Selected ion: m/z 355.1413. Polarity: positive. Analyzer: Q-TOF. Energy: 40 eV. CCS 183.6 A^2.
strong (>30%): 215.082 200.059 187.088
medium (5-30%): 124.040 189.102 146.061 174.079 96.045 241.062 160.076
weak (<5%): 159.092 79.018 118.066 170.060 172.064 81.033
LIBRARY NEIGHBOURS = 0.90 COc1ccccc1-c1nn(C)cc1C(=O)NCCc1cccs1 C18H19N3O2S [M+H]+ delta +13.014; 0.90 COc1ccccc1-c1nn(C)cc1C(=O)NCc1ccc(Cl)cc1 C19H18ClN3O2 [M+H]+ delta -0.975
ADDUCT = [M+H]+
FORMULA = C18H18N4O4
FRAGMENTS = 215.082 C12H11N2O2+, 200.059 C11H8N2O2+, 189.102 C11H13N2O+, 187.088 C11H11N2O+, 124.040 C6H6NO2+
SMILES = c1ccc(-c2nn(C)cc2C(=O)NCc2ccc(C(N)=O)o2)c(OC)c1
